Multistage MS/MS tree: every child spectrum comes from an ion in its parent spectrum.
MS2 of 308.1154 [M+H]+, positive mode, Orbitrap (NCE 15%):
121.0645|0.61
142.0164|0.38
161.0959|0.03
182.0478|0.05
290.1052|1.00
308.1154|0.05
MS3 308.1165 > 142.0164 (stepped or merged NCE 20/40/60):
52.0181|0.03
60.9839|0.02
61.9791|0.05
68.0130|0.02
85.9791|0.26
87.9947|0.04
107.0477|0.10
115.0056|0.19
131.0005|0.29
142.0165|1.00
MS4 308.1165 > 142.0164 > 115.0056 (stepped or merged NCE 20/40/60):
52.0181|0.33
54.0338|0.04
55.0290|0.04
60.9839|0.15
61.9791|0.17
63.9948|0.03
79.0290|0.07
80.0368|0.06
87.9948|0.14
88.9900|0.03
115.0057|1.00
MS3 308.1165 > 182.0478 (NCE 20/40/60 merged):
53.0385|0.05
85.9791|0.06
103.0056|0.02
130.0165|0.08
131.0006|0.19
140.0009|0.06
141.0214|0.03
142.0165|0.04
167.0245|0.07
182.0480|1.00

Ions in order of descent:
C15H19ClN3O2+ -(C10H14O2)-> C5H5ClN3+ -(CHN)-> C4H4ClN2+
C15H19ClN3O2+ -(C7H10O2)-> C8H9ClN3+
FORMULA: C15H18ClN3O2
SMILES: COc1ccc(CC(C)(O)CNc2ncc(Cl)cn2)cc1
